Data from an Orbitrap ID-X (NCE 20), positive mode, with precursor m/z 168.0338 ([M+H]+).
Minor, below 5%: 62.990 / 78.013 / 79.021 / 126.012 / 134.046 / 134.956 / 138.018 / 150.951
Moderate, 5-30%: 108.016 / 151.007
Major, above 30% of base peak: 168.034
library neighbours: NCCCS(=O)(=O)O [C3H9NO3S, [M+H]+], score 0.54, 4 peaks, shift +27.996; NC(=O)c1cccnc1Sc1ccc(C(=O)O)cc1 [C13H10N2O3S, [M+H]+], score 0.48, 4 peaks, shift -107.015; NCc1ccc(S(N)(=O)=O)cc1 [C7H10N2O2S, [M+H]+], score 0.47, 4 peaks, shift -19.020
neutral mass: 167.0266
formula: C5H5N5S
class: Organoheterocyclic compounds > Imidazopyrimidines > Purines and purine derivatives
np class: Alkaloids; Pseudoalkaloids; Purine alkaloids
smiles: n1c[nH]c2c(S)nc(N)nc12
name: 6-Thioguanine
